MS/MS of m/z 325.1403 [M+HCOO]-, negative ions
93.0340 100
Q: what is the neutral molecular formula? C14H20N2O4
PRECURSOR_FORMULA: C15H21N2O6-
What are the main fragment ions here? 93.0340 C6H5O-
Proposed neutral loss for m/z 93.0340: C9H16N2O5
Substructures: alcohol, urea, benzene ring, morpholine
Translate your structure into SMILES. N1(C(=O)NCCOc2ccccc2)CCOC(CO)C1
MS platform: Bruker timsTOF Pro 2
CE: 40 eV
CCS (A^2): 177.8
